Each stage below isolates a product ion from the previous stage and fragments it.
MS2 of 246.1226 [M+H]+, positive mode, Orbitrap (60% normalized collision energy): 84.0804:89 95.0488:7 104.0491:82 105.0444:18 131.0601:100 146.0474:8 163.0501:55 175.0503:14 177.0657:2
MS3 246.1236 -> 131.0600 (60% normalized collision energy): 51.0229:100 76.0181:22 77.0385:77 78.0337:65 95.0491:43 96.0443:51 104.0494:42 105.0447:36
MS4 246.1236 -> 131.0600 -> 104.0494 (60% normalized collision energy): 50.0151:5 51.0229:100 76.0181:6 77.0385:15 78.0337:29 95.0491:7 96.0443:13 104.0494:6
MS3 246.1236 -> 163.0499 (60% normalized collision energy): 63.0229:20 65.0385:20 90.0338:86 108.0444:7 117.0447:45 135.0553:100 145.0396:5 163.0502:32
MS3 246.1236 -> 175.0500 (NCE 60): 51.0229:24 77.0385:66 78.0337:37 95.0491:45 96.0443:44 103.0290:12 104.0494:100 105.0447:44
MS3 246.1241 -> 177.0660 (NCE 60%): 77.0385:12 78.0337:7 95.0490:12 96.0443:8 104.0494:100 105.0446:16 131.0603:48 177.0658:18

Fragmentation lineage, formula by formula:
C13H16N3O2+ -(C5H9NO2)-> C8H7N2+ -(CHN)-> C7H6N+
C13H16N3O2+ -(C5H9N)-> C8H7N2O2+
C13H16N3O2+ -(C4H9N)-> C9H7N2O2+
C13H16N3O2+ -(C4H7N)-> C9H9N2O2+
- Top-ranked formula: C13H15N3O2
- In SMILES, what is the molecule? O=C(O)c1cccn2cc(CN3CCCC3)nc12
